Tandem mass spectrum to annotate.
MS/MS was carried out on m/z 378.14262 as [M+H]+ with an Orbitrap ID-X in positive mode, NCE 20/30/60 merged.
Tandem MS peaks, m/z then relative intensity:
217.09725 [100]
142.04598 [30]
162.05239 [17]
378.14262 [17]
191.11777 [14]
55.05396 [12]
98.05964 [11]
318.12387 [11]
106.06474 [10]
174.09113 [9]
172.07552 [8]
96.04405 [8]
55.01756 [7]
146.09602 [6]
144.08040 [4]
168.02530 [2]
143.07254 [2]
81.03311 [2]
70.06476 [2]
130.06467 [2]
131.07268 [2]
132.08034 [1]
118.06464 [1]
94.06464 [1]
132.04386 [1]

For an [M+H]+ ion, the uncharged species has mass 378.14262 - 1.0073 = 377.1353 Da.
54 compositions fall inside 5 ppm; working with C19H18F3N3O2 (+0.6 ppm; RDBE 11).
Product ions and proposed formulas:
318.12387 C19H16N3O2+, loss of F3H3
217.09725 C12H13N2O2+, loss of C7H6F3N
191.11777 C11H15N2O+, loss of C8H4F3NO
174.09113 C11H12NO+, loss of C8H7F3N2O
162.05239 C7H7F3N+, loss of C12H12N2O2
142.04598 C7H6F2N+, loss of C12H13FN2O2
106.06474 C7H8N+, loss of C12H11F3N2O2
98.05964 C5H8NO+, loss of C14H11F3N2O
55.05396 C4H7+, loss of C15H12F3N3O2
Substructures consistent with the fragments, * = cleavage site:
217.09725 *C(=O)NCC1CC(=O)N(c2ccccc2)C1
191.11777 *NCC1CC(=O)N(c2ccccc2)C1
174.09113 *CC1CC(=O)N(c2ccccc2)C1
162.05239 *Nc1ccccc1C(F)(F)F
The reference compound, O=C(NCC1CC(=O)N(c2ccccc2)C1)Nc1ccccc1C(F)(F)F, has the formula C19H18F3N3O2.
